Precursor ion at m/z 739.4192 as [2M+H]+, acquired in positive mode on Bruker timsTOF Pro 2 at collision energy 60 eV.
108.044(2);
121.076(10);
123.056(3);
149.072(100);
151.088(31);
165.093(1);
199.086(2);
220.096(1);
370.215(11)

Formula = C21H27N3O3
Precursor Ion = C42H55N6O6+
Groups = amide; benzene ring; pyrazole
Smiles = CCOc1cc2c(cc1OCC)CN(C(=O)c1cn(C)nc1C1CC1)CC2
